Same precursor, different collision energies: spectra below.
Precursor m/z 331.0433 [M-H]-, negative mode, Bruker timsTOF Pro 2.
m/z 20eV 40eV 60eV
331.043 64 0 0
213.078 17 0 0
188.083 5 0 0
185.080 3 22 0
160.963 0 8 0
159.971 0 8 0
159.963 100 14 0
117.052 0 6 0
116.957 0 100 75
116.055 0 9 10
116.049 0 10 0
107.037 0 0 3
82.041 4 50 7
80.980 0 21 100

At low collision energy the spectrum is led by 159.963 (C5H3ClNOS-); at high energy, 80.980 (C4HS-) takes over.
FRAGMENTS	213.078 C11H9N4O-, 159.963 C5H3ClNOS-, 116.957 C4H2ClS-, 82.041 C3H4N3-, 80.980 C4HS-
FORMULA	C15H13ClN4OS
SMILES	Cc1nc(C(NC(=O)c2ccc(Cl)s2)c2ccccc2)n[nH]1
NAME	5-chloro-N-[(5-methyl-1H-1,2,4-triazol-3-yl)(phenyl)methyl]thiophene-2-carboxamide
